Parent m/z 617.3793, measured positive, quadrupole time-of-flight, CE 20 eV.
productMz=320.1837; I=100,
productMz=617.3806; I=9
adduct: [2M+Na]+
formula: C16H27NO4
fragments: 320.1837 C16H27NNaO4+
